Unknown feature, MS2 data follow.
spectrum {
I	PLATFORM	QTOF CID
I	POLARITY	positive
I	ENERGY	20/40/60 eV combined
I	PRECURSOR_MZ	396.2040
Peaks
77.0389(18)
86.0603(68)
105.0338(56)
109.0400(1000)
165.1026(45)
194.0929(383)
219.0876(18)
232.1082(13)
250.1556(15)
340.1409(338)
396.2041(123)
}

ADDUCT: [M+H]+
NEUTRAL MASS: 395.1957
PRECURSOR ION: C21H26N5O3+
FRAGMENTS: 340.1409 C17H18N5O3+; 194.0929 C9H12N3O2+; 165.1026 C9H13N2O+; 109.0400 C5H5N2O+; 86.0603 C4H8NO+
NEUTRAL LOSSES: C4H8 (butene) to 340.1409
FORMULA: C21H25N5O3
RDBE: 12
GROUPS: amide; benzene ring; morpholine; pyrazole
SMILES: n1(C(C)(C)C)nc(C(=O)N2CCOCC2c2noc(-c3ccccc3)n2)cc1C
NAME: 4-(1-tert-butyl-5-methyl-1H-pyrazole-3-carbonyl)-3-(5-phenyl-1,2,4-oxadiazol-3-yl)morpholine
